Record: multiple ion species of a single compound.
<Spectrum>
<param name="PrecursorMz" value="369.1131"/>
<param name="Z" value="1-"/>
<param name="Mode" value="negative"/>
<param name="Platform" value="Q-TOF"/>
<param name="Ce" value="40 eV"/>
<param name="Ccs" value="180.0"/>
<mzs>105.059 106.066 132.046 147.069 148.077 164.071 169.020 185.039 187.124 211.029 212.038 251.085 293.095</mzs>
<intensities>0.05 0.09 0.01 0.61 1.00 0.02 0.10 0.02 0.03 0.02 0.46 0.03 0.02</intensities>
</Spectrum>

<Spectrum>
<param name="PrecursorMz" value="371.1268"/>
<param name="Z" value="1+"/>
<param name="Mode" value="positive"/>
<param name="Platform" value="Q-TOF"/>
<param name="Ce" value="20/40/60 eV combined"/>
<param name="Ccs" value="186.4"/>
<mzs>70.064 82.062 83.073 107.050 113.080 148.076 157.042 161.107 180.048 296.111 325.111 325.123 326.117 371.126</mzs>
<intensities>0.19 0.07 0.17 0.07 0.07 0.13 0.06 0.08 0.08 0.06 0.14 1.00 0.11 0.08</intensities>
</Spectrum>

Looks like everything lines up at 370.1204 from 369.1131 as [M-H]-, 370.1195 from 371.1268 as [M+H]+ neutral.
Give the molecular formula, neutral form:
C16H22N2O6S
Annotate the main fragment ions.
from the [M-H]- precursor, 212.038 C9H10NO3S-; 169.020 C7H7NO2S-; 148.077 C9H10NO-; 147.069 C9H9NO-; 106.066 C7H8N-
Candidate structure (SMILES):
OC(=O)C1(COC)CCCN1S(=O)(=O)c1ccc(C)c(NC(C)=O)c1
